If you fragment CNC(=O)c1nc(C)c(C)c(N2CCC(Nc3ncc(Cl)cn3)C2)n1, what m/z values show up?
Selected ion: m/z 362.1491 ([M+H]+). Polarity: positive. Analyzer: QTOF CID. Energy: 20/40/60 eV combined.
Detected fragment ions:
134.0734 3
154.0178 21 C6H5ClN3+
163.0987 2
174.1037 7
175.1002 3
181.1098 3
182.0491 21 C8H9ClN3+
185.0848 2
193.1093 2 C9H13N4O+
215.1298 3 C12H15N4+
233.1409 10 C12H17N4O+
275.0819 6 C12H12ClN6+
303.1132 5 C14H16ClN6+
362.1506 100 C16H21ClN7O+
CCS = 190.3
